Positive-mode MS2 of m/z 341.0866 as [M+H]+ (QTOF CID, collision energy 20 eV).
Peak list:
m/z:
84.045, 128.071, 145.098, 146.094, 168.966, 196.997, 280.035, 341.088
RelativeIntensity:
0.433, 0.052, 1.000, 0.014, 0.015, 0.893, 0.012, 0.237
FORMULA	C15H21BrN2O2
SMILES	CC(C)(NC(=O)CC1CNCCO1)c1ccc(Br)cc1
